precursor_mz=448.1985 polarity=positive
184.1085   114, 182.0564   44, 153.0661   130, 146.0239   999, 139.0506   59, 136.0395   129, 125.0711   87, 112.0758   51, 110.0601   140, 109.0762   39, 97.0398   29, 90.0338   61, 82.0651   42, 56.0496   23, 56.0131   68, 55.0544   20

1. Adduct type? [M+H]+
2. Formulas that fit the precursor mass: C13H30FN7O7S (+0.2 ppm), C24H25N5O4 (+1.3 ppm), C18H35F2NO5S2 (-2.8 ppm); 79 CHNOPSFCl formulas within 5 ppm
3. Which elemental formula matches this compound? C24H25N5O4
4. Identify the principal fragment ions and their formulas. 153.0661 C7H9N2O2+, 146.0239 C8H4NO2+, 110.0601 C6H8NO+
5. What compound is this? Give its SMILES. CN1C(=O)NC2(CCN(C(=O)Nc3cccc(C(=O)N4CCc5ccccc54)c3)CC2)C1=O
6. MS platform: Orbitrap ID-X
7. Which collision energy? 60% (normalized)
